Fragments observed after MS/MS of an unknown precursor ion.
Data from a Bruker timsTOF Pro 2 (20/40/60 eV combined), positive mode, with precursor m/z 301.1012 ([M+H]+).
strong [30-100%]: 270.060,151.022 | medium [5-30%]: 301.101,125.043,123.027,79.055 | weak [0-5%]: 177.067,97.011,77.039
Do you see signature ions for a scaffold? 77.039 = phenyl
Identify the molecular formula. C16H16N2O2S
Substructures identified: amide, benzene ring, thiophene
Q: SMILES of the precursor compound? C1CCc2cc(C(=O)Nc3cccc(C(=O)NC)c3)sc21
